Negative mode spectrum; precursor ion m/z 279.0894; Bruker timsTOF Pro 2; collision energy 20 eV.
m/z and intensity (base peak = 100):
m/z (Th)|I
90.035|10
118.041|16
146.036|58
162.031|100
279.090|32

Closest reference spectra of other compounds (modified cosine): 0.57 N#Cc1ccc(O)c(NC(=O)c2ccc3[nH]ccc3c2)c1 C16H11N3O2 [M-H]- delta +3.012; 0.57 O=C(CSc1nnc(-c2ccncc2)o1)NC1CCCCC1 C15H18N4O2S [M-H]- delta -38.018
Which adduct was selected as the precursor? [M-H]-
Give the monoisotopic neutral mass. 280.0960
Candidate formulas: C12H13FN4O3 (-1.8 ppm), C15H12N4O2 (+2.3 ppm), C14H16O6 (+7.1 ppm); 29 CHNOPSFCl formulas within 10 ppm
Based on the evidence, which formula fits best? C15H12N4O2
Index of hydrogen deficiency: 12
Substructures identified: amide; benzene ring; pyridine
Structure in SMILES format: Cc1ccc(-c2nonc2NC(=O)c2cccnc2)cc1
